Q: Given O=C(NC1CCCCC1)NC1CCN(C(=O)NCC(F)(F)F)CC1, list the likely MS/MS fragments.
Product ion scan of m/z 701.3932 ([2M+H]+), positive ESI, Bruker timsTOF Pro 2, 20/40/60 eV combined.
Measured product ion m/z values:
# & m/z & I % & annotation \\
1 & 84.082 & 2 & C5H10N+ \\
2 & 100.113 & 9 & C6H14N+ \\
3 & 127.088 & 65 & C6H11N2O+ \\
4 & 226.117 & 95 & C8H15F3N3O+ \\
5 & 351.201 & 100 & C15H26F3N4O2+ \\
CCS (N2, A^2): 260.8
